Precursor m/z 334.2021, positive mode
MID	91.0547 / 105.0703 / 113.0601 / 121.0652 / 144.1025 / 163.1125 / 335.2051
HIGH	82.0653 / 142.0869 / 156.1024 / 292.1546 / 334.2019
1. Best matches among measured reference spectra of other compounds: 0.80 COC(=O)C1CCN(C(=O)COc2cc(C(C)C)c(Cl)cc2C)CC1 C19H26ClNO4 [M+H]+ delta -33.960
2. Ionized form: [M+H]+
3. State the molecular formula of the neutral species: C19H27NO4
4. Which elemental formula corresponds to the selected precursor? C19H28NO4+
5. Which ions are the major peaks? 292.1546 C16H22NO4+, 156.1024 C8H14NO2+, 144.1025 C7H14NO2+, 142.0869 C7H12NO2+, 82.0653 C5H8N+
6. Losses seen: C3H6 (propene) to 292.1546
7. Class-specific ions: 91.0547 = benzyl/tropylium
8. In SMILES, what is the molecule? COC(=O)C1CCN(C(=O)COc2ccc(C(C)C)c(C)c2)CC1
9. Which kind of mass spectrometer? Bruker timsTOF Pro 2
10. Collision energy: 20/40/60 eV combined
11. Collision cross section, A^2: 190.9
